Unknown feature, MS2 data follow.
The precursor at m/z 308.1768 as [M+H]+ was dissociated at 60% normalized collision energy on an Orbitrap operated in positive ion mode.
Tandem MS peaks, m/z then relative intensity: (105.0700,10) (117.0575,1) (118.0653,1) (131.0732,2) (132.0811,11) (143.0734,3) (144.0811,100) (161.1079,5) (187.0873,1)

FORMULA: C19H21N3O
SMILES: c1ccccc1C(C)NC(=O)N1CCC2Cc3ncccc3C21
